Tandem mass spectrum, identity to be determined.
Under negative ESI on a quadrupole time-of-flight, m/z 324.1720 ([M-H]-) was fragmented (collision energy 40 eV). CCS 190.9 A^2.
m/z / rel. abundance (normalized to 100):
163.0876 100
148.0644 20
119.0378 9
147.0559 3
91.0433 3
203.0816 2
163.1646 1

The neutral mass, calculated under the [M-H]- assumption, is 324.1720 + 1.0073 = 325.1793 Da.
Of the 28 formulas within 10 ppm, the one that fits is C19H23N3O2 (+0.8 ppm, RDBE 10).
Fragments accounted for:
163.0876 C9H11N2O-, loss of C10H11NO
148.0644 C8H8N2O-, loss of C11H14NO
147.0559 C8H7N2O-, loss of C11H15NO
119.0378 C7H5NO-, loss of C12H17N2O
91.0433 C6H5N-, loss of C13H17N2O2
For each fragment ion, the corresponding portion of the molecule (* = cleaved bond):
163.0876 *Nc1ccc(C(=O)N(C)C)cc1
Here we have 4-{2-[(2-ethylphenyl)amino]acetamido}-N,N-dimethylbenzamide, C19H23N3O2, whose SMILES is CCc1ccccc1NCC(=O)Nc1ccc(C(=O)N(C)C)cc1.
